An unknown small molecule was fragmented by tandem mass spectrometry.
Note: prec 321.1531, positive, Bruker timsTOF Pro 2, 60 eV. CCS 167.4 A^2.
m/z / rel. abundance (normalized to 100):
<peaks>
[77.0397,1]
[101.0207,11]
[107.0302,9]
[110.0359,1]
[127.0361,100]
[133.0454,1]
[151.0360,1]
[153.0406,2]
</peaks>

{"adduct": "[M+H]+", "formula": "C16H18F2N4O", "smiles": "C1CCCC1N(Cc1cc(F)ccc1F)C(=O)c1n[nH]nc1C"}
